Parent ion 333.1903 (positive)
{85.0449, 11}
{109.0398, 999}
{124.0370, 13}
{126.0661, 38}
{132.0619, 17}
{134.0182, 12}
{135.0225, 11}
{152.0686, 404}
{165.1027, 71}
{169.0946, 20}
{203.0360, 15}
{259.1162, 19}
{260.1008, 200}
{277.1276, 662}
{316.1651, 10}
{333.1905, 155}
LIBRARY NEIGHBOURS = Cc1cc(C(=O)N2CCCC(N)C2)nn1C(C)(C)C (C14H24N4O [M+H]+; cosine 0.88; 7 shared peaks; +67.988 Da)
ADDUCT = [M+H]+
CANDIDATE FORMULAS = C15H23F3N4O (+1.9 ppm), C17H24N4O3 (-5.5 ppm), C14H27F3O5 (+5.9 ppm), C9H26ClFN8O2 (-6.3 ppm); 28 CHNOPSFCl formulas within 10 ppm
FORMULA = C15H23F3N4O
FRAGMENTS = 277.1276 C11H16F3N4O+; 260.1008 C11H13F3N3O+; 165.1027 C9H13N2O+; 152.0686 C6H9F3N+; 109.0398 C5H5N2O+
GROUPS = amide, primary amine, piperidine, pyrazole, trifluoromethyl
SMILES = n1(C(C)(C)C)nc(C(=O)N2CC(N)CCC2C(F)(F)F)cc1C
INSTRUMENT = Bruker timsTOF Pro 2
COLLISION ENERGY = 20/40/60 eV combined
CCS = 176.0
